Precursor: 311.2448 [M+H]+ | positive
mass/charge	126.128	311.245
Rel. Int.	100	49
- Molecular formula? C16H30N4O2
- Which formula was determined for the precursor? C16H31N4O2+
- Annotated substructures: amide; tertiary amine; urea; piperazine; pyrrolidine
- SMILES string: CC(C)C(C(=O)N1CCN(C(=O)NCC)CC1)N1CCCC1
- State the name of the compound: N-ethyl-4-[3-methyl-2-(pyrrolidin-1-yl)butanoyl]piperazine-1-carboxamide
- Instrument: Bruker timsTOF Pro 2
- Which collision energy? 20 eV
- Collision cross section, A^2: 168.1
